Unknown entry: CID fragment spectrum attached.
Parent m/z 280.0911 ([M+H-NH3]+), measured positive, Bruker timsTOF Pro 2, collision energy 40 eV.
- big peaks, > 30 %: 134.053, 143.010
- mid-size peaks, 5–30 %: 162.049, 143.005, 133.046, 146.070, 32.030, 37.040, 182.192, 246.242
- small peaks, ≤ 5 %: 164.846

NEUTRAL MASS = 296.1092
PRECURSOR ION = C15H16ClFNO+
FRAGMENTS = 134.053 C9H7F+, 133.046 C9H6F+
FORMULA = C15H18ClFN2O
RDBE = 7
GROUPS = amide; primary amine; benzene ring; piperidine; aryl fluoride; aryl chloride
SMILES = NC1CCCN(C(=O)C2CC2c2c(F)cccc2Cl)C1
